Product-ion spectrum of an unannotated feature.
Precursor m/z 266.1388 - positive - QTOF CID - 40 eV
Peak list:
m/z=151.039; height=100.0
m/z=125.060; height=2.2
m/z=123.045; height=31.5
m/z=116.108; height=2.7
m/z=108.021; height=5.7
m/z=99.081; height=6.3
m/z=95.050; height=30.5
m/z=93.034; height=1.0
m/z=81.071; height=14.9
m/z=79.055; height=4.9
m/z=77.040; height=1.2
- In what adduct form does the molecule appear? [M+H]+
- Give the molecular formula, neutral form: C14H19NO4
- Elucidated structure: COc1ccc(O)c(C(=O)NC2CCCOCC2)c1
- Exam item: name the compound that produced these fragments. 2-hydroxy-5-methoxy-N-(oxepan-4-yl)benzamide
